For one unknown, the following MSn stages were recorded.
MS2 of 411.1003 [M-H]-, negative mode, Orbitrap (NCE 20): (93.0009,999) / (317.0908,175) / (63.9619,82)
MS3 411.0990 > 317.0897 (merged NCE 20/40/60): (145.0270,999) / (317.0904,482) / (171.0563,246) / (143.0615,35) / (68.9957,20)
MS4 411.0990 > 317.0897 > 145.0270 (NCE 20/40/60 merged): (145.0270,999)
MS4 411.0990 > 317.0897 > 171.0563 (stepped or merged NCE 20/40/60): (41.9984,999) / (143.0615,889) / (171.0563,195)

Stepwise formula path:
C19H18F3N2O3S- -(C2H6O2S)-> C17H12F3N2O- -(C10H8N2O)-> C7H4F3-
C19H18F3N2O3S- -(C2H6O2S)-> C17H12F3N2O- -(C7H5F3)-> C10H7N2O-
Formula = C19H19F3N2O3S
Smiles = CCS(=O)(=O)N1CCCc2cc(NC(=O)c3ccccc3C(F)(F)F)ccc21
